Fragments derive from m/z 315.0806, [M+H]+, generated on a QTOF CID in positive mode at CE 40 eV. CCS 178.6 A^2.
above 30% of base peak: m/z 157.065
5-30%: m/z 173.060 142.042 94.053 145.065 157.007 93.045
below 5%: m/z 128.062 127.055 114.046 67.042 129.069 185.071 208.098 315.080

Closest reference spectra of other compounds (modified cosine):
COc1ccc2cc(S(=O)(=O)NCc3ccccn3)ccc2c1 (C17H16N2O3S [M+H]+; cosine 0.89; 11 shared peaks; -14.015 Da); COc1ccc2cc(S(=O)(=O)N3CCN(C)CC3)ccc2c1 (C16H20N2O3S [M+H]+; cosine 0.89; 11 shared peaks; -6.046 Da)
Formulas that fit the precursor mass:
C16H14N2O3S (+2.6 ppm), C13H18N2O3S2 (-8.2 ppm), C13H15F5OS (-9.7 ppm); 68 CHNOPSFCl formulas within 10 ppm
Elemental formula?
C16H14N2O3S
Assigned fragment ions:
157.065 C11H9O+, 142.042 C10H6O+, 94.053 C5H6N2+
Structure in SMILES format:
COc1ccc2cc(S(=O)(=O)Nc3ccncc3)ccc2c1
Name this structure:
6-methoxy-N-(pyridin-4-yl)naphthalene-2-sulfonamide
